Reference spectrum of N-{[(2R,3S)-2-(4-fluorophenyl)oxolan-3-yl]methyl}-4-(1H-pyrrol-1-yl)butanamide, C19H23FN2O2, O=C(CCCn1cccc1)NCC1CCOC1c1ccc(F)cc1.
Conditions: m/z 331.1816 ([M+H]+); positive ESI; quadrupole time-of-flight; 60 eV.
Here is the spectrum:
>30%: [146.053 [C10H7F+]; 136.077; 118.066; 80.050]
5-30%: [159.061 [C11H8F+]; 145.046 [C10H6F+]; 133.046 [C9H6F+]; 109.046 [C7H6F+]; 108.082; 106.066 [C7H8N+]; 86.060 [C4H8NO+]; 69.034 [C4H5O+]; 68.050 [C4H6N+]]
<5%: [161.077 [C11H10F+]; 135.060 [C9H8F+]; 117.058; 115.055; 98.061 [C5H8NO+]; 93.058; 91.055 [C7H7+]]
CCS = 178.0
